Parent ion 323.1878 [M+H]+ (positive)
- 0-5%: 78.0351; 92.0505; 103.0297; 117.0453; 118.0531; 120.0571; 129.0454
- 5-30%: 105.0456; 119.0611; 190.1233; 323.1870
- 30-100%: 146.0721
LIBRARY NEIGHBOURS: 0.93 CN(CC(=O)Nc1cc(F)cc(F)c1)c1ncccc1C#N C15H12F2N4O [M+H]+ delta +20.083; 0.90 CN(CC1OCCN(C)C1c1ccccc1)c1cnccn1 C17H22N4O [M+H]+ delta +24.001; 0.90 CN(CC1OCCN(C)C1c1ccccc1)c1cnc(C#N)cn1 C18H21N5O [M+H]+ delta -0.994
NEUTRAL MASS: 322.1794
CANDIDATE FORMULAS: C16H23FN4O2 (+0.1 ppm), C19H22N4O (+3.6 ppm), C15H28ClFN2O2 (-5.6 ppm); 23 CHNOPSFCl formulas within 10 ppm
FORMULA: C19H22N4O
PRECURSOR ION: C19H23N4O+
SMILES: CN(CC1OCCN(C)C1c1ccccc1)c1ncccc1C#N
INSTRUMENT: Bruker timsTOF Pro 2
COLLISION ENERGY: stepped 20/40/60 eV
CCS: 172.8
